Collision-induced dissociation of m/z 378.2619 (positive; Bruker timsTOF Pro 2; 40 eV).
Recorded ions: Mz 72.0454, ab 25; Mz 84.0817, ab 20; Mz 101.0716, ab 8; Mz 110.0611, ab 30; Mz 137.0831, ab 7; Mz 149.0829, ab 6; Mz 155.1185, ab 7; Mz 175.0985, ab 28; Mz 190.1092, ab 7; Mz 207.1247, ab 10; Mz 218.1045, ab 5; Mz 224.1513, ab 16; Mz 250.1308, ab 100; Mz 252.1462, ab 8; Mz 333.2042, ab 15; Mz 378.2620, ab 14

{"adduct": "[M+H]+", "formula": "C18H31N7O2", "smiles": "CNc1nccc(N2CC(NC3CCN(C(=O)N(C)C)CC3)C(OC)C2)n1"}
